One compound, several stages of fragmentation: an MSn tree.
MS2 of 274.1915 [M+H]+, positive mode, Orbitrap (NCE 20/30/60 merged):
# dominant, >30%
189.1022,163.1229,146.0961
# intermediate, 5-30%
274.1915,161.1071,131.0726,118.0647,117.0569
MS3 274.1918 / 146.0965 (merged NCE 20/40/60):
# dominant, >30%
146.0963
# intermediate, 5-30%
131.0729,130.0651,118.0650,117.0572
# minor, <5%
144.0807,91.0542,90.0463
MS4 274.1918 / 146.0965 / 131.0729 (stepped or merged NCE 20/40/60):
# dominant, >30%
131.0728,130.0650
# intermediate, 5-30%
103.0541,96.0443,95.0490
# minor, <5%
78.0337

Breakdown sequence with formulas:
C16H24N3O+, minus C6H12N2O gives C10H12N+, minus CH3 gives C9H9N+
Formula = C16H23N3O
Smiles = O=C(NC1CCCC1)N1CCC(c2ccccn2)CC1
